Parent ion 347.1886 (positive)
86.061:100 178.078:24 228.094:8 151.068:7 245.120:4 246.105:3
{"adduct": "[M+H]+", "neutral_mass": "346.1805", "candidate_formulas": "C18H23FN4O2 (+2.4 ppm), C10H27FN6O4S (+4.2 ppm), C18H32ClO2P (-4.4 ppm), C11H20F2N10O (+6.8 ppm), C13H26N6O3S (+7.6 ppm); 44 CHNOPSFCl formulas within 10 ppm", "formula": "C18H23FN4O2", "smiles": "CC(C)(C)C(=O)NCCCC(=O)Nc1cc(F)ccc1-n1cccn1", "instrument": "Bruker timsTOF Pro 2", "collision_energy": "40 eV", "ccs": "183.4"}
